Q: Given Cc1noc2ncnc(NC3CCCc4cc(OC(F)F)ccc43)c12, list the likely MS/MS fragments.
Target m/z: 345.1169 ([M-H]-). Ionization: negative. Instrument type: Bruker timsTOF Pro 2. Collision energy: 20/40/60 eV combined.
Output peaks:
Abundant [30-100%]: 148.039,149.047,345.117
Less abundant [5-30%]: 106.040,122.036
Low abundance [0-5%]: 94.040,121.040,147.031
Collision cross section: 181.3
